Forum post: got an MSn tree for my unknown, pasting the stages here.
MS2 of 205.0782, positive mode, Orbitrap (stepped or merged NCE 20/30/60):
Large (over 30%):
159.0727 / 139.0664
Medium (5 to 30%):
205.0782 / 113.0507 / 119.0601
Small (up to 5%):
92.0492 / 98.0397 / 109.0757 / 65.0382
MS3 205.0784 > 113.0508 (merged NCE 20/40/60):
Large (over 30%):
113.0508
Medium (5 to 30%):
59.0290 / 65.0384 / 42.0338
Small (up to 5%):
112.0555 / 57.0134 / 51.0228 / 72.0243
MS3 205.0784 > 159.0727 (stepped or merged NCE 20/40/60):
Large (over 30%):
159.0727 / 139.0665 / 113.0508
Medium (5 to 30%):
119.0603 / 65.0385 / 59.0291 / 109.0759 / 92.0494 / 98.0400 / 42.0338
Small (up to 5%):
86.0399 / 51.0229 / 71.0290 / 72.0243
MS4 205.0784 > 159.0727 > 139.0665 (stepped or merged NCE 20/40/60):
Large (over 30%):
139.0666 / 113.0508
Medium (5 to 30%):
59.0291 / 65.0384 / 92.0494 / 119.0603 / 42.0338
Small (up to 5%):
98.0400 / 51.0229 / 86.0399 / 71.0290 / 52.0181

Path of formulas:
C8H11F2N2O2+ -(C3H5FO2)-> C5H6FN2+
C8H11F2N2O2+ -(CH2O2)-> C7H9F2N2+ -(FH)-> C7H8FN2+
Selected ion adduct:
[M+H]+
Neutral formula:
C8H10F2N2O2
Structure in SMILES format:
Cc1cc(C(F)F)nn1C(C)C(=O)O
Library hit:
2-[3-(difluoromethyl)-5-methyl-1H-pyrazol-1-yl]propanoic acid
